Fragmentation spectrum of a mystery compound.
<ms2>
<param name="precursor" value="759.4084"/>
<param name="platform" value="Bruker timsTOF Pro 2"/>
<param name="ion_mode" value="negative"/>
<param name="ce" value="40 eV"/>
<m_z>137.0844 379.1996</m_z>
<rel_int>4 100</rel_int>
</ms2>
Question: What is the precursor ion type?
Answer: [2M-H]-
Question: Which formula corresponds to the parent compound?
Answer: C19H24N8O
Question: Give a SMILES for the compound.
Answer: Cc1cc(C)nc(-n2nc(C)c(CC(=O)NC3(c4nnc[nH]4)CCC3)c2C)n1
